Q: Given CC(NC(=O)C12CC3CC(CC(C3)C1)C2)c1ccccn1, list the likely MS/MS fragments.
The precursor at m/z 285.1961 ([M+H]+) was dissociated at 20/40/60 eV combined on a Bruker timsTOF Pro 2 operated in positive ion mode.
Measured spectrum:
77.039 5 C6H5+
79.054 9 C6H7+
93.070 12 C7H9+
106.066 13 C7H8N+
107.086 8 C8H11+
135.117 100 C10H15+
267.186 3 C18H23N2+
285.197 65 C18H25N2O+
Collision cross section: 171.3
